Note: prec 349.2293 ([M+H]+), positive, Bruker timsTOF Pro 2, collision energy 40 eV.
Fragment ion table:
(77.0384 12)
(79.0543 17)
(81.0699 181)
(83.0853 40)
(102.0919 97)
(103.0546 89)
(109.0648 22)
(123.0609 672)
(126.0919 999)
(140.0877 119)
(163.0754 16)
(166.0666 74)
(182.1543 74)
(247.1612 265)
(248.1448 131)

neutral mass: 348.2213
formula: C20H29FN2O2
fragments: 248.1448 C15H19FNO+; 247.1612 C15H20FN2+; 140.0877 C8H11FN+; 126.0919 C7H12NO+; 123.0609 C8H8F+; 103.0546 C8H7+; 102.0919 C5H12NO+; 81.0699 C6H9+
name: 4-(2,2-dimethylpropanamido)-N-[2-(3-fluorophenyl)ethyl]cyclohexane-1-carboxamide
smiles: CC(C)(C)C(=O)NC1CCC(C(=O)NCCc2cccc(F)c2)CC1
